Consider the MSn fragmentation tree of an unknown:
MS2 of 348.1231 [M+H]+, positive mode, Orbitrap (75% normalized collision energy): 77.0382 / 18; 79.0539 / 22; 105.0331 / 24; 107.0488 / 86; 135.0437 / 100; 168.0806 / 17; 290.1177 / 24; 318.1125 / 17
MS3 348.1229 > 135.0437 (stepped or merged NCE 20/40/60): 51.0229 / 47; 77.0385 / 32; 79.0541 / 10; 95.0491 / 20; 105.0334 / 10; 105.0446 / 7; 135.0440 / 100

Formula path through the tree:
C21H18NO4+ -(C13H11NO2)-> C8H7O2+
1. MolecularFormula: C21H17NO4
2. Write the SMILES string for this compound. C1Oc2ccc(Cc3cncc(Cc4ccc5c(c4)OCO5)c3)cc2O1
